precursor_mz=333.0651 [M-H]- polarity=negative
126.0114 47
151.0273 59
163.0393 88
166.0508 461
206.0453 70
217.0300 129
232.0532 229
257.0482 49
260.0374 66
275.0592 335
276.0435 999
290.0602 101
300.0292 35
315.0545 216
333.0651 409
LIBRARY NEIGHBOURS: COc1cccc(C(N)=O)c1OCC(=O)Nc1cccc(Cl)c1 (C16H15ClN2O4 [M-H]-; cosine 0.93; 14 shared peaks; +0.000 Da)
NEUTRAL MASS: 334.0720
FORMULA: C16H15ClN2O4
FRAGMENTS: 315.0545 C16H12ClN2O3-; 290.0602 C15H13ClNO3-; 276.0435 C14H11ClNO3-; 275.0592 C14H12ClN2O2-; 232.0532 C13H11ClNO-; 206.0453 C10H8NO4-; 166.0508 C8H8NO3-; 163.0393 C9H7O3-
GROUPS: amide; methoxy; benzene ring; aryl chloride
SMILES: COc1cccc(C(N)=O)c1OCC(=O)Nc1ccc(Cl)cc1
INSTRUMENT: Bruker timsTOF Pro 2
COLLISION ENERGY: 20 eV
CCS: 177.1
